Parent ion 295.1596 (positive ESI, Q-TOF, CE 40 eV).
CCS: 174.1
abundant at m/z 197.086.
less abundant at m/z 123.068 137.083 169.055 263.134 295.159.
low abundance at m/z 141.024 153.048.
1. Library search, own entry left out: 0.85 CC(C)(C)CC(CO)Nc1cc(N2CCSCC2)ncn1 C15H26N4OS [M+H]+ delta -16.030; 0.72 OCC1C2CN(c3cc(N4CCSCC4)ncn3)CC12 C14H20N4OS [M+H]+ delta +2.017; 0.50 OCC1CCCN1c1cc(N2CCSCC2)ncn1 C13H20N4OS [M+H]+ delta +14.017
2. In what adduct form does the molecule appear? [M+H]+
3. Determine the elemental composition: C14H22N4OS
4. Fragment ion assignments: 263.134 C13H19N4S+, 197.086 C8H13N4S+, 169.055 C6H9N4S+, 137.083 C6H9N4+, 123.068 C5H7N4+
5. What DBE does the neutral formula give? 6
6. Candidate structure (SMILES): COC1CCC(Nc2cc(N3CCSCC3)ncn2)C1
